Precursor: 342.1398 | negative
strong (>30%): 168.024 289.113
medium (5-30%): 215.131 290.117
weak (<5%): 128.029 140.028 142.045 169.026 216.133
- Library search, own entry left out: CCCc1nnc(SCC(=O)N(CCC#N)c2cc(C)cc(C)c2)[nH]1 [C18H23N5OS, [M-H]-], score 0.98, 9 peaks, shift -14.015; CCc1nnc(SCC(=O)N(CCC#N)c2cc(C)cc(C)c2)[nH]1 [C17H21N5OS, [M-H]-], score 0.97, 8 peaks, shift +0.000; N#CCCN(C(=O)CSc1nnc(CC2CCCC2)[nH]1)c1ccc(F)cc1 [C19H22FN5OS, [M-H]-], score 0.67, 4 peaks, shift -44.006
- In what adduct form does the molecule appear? [M-H]-
- Empirical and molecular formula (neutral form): C17H21N5OS
- Label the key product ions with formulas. 289.113 C14H17N4OS-, 168.024 C6H6N3OS-, 128.029 C4H6N3S-
- Hydrogen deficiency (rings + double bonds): 10
- Structure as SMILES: CCc1nnc(SCC(=O)N(CCC#N)c2ccc(C)c(C)c2)[nH]1
- Which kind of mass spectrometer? Bruker timsTOF Pro 2
- Energy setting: 20 eV
- Collision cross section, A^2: 181.1
